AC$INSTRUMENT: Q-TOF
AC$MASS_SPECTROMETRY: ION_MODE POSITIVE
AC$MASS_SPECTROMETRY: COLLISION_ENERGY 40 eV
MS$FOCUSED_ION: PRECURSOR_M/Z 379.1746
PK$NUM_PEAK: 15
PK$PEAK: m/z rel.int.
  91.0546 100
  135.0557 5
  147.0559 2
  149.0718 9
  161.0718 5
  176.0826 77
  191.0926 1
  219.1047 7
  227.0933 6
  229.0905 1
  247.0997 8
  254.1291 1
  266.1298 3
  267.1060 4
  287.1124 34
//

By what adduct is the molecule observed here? [M+H]+
Formula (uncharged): C19H21F3N4O
Give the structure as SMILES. Cc1oc2nc(CN(CCC(F)(F)F)Cc3ccccc3)nc(N)c2c1C
